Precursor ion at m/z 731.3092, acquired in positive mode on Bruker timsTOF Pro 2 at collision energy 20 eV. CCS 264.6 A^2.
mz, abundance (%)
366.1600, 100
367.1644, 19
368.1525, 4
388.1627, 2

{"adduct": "[2M+H]+", "neutral_mass": "365.1522", "formula": "C16H23N5O3S"}
